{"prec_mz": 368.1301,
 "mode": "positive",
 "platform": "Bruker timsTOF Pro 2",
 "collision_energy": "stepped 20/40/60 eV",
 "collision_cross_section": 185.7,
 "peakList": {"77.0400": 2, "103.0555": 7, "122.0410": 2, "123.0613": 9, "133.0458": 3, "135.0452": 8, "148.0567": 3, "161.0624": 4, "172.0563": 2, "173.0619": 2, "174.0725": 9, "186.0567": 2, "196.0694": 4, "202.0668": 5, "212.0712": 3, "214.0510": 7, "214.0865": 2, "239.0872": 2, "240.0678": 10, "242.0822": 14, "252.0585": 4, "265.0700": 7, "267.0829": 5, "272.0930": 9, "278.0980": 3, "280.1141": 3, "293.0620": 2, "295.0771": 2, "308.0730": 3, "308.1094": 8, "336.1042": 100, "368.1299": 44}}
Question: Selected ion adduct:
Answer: [M+H]+
Question: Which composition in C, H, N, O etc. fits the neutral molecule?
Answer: C21H18FNO4
Question: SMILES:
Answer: COCCN1C(=O)c2oc3ccc(C)cc3c(=O)c2C1c1ccc(F)cc1
Question: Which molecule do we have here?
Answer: 1-(4-fluorophenyl)-2-(2-methoxyethyl)-7-methyl-1H,2H,3H,9H-chromeno[2,3-c]pyrrole-3,9-dione
